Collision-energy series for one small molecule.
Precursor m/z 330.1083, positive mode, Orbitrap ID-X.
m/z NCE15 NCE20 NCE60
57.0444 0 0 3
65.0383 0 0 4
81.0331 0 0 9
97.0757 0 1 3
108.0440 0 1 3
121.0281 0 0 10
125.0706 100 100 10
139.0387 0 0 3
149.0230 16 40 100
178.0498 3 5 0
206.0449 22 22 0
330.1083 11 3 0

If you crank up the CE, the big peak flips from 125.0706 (C6H9N2O+) to 149.0230 (C8H5O3+).
adduct: [M+H]+
fragments: 206.0449 C10H8NO4+; 149.0230 C8H5O3+; 125.0706 C6H9N2O+
formula: C16H15N3O5
smiles: c12cc(C(=O)NCC(=O)NN=C(C)c3ccco3)ccc1OCO2
name: N-(2-{2-[1-(2-furyl)ethylidene]hydrazino}-2-oxoethyl)-1,3-benzodioxole-5-carboxamide
